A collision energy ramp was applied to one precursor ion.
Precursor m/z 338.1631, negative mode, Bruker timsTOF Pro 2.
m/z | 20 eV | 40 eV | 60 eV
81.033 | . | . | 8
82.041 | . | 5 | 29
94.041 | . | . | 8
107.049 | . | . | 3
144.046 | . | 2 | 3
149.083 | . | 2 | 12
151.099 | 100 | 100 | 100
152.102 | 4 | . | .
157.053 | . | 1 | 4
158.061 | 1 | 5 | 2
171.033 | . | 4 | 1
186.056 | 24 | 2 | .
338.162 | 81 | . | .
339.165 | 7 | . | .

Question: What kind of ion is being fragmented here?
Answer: [M-H]-
Question: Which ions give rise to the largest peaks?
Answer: 186.056 C11H8NO2-, 151.099 C7H11N4-, 149.083 C7H9N4-, 82.041 C3H4N3-
Question: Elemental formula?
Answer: C18H21N5O2
Question: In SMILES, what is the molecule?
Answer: C(C(=O)N1CCCC(c2nnc[nH]2)C1)c1c[nH]c2cccc(OC)c12
